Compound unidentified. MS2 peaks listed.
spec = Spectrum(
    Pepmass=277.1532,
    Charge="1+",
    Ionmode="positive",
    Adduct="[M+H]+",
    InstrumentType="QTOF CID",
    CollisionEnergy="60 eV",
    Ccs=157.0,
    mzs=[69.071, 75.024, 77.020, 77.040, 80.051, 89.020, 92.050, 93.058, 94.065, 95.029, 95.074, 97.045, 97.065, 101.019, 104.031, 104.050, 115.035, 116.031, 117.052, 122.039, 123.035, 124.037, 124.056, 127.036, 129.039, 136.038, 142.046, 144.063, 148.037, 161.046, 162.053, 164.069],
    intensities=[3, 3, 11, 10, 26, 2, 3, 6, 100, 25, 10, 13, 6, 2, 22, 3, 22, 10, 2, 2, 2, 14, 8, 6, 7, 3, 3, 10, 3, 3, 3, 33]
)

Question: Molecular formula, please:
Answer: C13H19F3N2O
Question: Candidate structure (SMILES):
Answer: CCC1(C(=O)NCC23CNCC2(C(F)(F)F)C3)CC1
